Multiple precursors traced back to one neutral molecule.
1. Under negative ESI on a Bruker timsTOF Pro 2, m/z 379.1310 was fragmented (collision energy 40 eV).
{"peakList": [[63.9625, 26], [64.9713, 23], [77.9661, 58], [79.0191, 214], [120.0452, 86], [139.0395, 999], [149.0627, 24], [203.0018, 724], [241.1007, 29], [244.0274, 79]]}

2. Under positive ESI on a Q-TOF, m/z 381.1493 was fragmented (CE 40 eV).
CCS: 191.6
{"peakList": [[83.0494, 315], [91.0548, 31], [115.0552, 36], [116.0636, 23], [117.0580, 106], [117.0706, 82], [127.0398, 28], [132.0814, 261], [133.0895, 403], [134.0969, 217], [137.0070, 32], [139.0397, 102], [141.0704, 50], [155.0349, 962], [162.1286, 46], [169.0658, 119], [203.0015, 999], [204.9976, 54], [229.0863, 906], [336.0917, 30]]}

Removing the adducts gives 380.1383 from 379.1310 as [M-H]-, 380.1420 from 381.1493 as [M+H]+.
- Predicted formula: C18H24N2O5S
- Which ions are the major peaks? from the [M-H]- precursor, 244.0274 C9H10NO5S-; 203.0018 C7H7O5S-; 139.0395 C7H7O3-; 79.0191 C5H3O-; 77.9661 NO2S-
- Structure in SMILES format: COC(=O)c1cc(S(=O)(=O)NC(C)C(c2ccccc2)N(C)C)c(C)o1
